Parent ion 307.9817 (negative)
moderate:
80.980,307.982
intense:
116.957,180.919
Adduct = [M-H]-
Formula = C10H12ClNO4S2
Fragments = 180.919 C4H2ClO2S2-, 116.957 C4H2ClS-, 80.980 C4HS-
Rdbe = 5
Groups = carboxylic acid; sulfonamide; pyrrolidine; thiophene; aryl chloride
Smiles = CC1CCN(S(=O)(=O)c2ccc(Cl)s2)C1C(=O)O
Name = 1-[(5-chlorothiophen-2-yl)sulfonyl]-3-methylpyrrolidine-2-carboxylic acid
Instrument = Bruker timsTOF Pro 2
Collision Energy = stepped 20/40/60 eV
Ccs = 225.3
